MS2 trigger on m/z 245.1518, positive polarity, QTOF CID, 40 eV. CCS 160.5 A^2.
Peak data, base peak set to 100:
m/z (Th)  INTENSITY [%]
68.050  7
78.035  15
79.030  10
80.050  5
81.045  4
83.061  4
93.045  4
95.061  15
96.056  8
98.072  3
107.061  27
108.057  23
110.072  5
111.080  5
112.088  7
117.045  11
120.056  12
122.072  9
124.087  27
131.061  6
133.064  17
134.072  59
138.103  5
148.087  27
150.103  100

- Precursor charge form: [M+H]+
- Molecular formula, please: C12H16N6
- Substructures: aniline nitrogen
- SMILES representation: CCc1nc2n(n1)CC(Nc1cnccn1)CC2
